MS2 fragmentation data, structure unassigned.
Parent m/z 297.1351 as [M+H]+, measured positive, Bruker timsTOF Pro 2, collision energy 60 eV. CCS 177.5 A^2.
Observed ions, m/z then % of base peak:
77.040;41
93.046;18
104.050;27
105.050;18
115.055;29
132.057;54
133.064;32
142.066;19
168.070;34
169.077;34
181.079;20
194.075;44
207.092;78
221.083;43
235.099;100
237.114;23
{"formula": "C16H16N4O2", "smiles": "c1nc2[nH]nc(C)c2cc1NC(=O)C(OC)c1ccccc1", "name": "(2R)-2-methoxy-N-{3-methyl-1H-pyrazolo[3,4-b]pyridin-5-yl}-2-phenylacetamide"}
